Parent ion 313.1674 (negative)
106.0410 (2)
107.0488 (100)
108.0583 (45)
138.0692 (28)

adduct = [M-H]-
neutral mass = 314.1743
candidate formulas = C17H22N4O2 (+1.3 ppm), C11H28Cl2N6 (-1.8 ppm), C14H23FN4O3 (-2.4 ppm); 29 CHNOPSFCl formulas within 10 ppm
formula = C17H22N4O2
precursor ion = C17H21N4O2-
fragments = 138.0692 C6H8N3O-; 108.0583 C5H6N3-
smiles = COCc1cc(NC(=O)NC(C)CCc2ccccc2)ncn1
instrument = Bruker timsTOF Pro 2
collision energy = 60 eV
ccs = 185.2
